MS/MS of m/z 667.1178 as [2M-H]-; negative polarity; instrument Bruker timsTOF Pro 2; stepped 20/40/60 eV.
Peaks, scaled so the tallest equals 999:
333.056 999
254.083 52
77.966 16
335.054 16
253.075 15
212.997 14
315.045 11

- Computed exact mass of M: 334.0623
- What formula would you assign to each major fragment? 254.083 C15H12NO3-
- Give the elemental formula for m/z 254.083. C15H12NO3-
- Which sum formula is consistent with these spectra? C15H14N2O5S
- Structure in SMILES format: NS(=O)(=O)c1ccc(O)c(NC(=O)c2ccc3c(c2)CCO3)c1
